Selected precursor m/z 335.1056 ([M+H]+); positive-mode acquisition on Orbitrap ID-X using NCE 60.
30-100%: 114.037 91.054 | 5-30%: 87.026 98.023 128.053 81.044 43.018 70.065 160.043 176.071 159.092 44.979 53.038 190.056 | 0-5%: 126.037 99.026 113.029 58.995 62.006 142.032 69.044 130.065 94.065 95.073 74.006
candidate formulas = C16H18N2O4S (-1.2 ppm), C9H21ClFN4O4P (+3.1 ppm), C16H16ClFN4O (-4.0 ppm), C16H21ClF2OS (+4.1 ppm), C8H18Cl2F2N8 (-4.9 ppm); 46 CHNOPSFCl formulas within 5 ppm
formula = C16H18N2O4S
class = Organic acids and derivatives > Carboxylic acids and derivatives > Amino acids, peptides, and analogues
np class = Amino acids and Peptides > β-lactams
smiles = N12C(=O)C(NC(=O)Cc3ccccc3)C1SC(C)(C)C2C(=O)O
name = penicillin g
main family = Trichocomaceae
